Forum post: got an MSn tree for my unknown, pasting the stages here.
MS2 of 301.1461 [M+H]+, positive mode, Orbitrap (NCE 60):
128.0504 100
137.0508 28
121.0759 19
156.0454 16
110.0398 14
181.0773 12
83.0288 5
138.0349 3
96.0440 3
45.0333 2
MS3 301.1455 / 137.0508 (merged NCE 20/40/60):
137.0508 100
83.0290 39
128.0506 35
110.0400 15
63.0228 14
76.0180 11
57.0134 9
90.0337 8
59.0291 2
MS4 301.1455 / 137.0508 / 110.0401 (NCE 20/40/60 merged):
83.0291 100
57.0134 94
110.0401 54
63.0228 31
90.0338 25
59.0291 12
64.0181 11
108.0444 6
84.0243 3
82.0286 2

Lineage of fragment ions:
C16H18FN4O+, minus C9H12N2O gives C7H6FN2+, minus CHN gives C6H5FN+
{"formula": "C16H17FN4O", "smiles": "Cc1nc(C(=O)N2CCN(c3ccccn3)CC2)ccc1F"}
